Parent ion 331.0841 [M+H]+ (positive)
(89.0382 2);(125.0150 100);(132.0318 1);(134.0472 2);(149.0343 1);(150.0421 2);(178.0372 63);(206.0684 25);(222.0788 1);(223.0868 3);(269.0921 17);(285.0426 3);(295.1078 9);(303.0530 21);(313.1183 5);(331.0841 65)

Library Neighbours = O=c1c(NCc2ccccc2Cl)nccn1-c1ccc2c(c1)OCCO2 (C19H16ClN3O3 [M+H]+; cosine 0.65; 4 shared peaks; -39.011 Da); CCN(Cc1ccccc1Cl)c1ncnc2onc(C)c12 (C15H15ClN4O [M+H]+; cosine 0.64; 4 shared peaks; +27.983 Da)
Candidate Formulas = C17H15ClN2O3 (-0.9 ppm), C12H15ClF4N2O2 (+3.0 ppm), C13H16FN2O5P (-3.8 ppm); 39 CHNOPSFCl formulas within 5 ppm
Formula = C17H15ClN2O3
Fragments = 206.0684 C10H10N2O3+; 178.0372 C8H6N2O3+; 125.0150 C7H6Cl+
Rdbe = 11
Smiles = CCOC(=O)c1cn2cccc(OCc3ccc(Cl)cc3)c2n1
Instrument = Orbitrap ID-X
Collision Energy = merged NCE 20/30/60
